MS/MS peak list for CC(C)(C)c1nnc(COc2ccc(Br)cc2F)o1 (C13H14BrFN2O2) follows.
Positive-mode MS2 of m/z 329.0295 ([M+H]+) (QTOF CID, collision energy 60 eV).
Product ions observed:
82.066 10
83.049 7
84.032 19 C3H4N2O+
97.076 21 C5H9N2+
98.084 43 C5H10N2+
125.071 100 C6H9N2O+
140.095 80 C7H12N2O+
